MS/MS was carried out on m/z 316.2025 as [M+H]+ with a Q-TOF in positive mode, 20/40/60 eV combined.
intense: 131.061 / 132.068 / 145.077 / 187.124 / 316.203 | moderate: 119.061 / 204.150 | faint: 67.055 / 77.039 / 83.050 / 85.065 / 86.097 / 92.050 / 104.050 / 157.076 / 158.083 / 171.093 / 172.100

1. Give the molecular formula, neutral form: C18H25N3O2
2. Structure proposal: CC(C)CC(NC(=O)C1COC(C)C1)c1nc2ccccc2[nH]1
